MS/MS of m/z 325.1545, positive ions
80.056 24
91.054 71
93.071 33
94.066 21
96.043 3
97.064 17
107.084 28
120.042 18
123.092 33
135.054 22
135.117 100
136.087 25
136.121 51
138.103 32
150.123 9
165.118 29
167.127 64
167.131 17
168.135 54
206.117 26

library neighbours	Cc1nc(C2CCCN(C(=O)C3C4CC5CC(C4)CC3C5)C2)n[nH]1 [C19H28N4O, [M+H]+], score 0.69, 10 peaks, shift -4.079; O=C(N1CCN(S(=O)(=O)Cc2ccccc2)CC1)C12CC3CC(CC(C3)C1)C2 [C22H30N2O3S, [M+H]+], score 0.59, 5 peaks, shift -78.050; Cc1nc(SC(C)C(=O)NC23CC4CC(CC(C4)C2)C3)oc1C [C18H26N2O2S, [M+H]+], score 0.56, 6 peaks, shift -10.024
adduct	[M+H]+
neutral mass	324.1474
formula	C19H20N2O3
diagnostic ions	91.054 = benzyl/tropylium
smiles	O(C)c1cccc(CC(=O)NC2CCN(c3ccccc3)C2=O)c1
instrument	Bruker timsTOF Pro 2
collision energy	stepped 20/40/60 eV
ccs	248.7
